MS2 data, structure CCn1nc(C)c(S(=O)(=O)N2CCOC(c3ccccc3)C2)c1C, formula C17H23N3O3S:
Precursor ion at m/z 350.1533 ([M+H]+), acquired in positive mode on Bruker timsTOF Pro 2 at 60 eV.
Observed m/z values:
TALL (>30%): 109.0765; 124.1000. MEDIUM (5-30%): 95.0610; 96.0685; 91.0550; 117.0605; 97.0764; 139.0871; 108.0812; 130.0655; 141.0123; 111.0558; 103.0549; 115.0547. SHORT (<5%): 132.0815; 105.0708.
